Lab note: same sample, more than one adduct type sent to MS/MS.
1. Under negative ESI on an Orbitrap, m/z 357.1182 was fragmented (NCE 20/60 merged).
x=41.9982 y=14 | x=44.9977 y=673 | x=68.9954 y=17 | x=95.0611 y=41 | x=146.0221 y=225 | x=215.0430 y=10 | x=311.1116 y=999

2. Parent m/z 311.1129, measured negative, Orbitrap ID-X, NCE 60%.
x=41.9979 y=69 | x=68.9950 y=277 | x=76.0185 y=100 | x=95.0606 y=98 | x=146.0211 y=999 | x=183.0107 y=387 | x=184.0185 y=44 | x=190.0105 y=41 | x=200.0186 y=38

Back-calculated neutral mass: 312.1200 from 357.1182 as [M+HCOO]-, 312.1202 from 311.1129 as [M-H]-.
Which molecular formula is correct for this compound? C14H15F3N4O. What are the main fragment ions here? from the [M-H]- precursor, 41.9979 CNO-. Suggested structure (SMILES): Cc1c(C(=O)NC(C)c2ccc(C(F)(F)F)nc2)cnn1C.
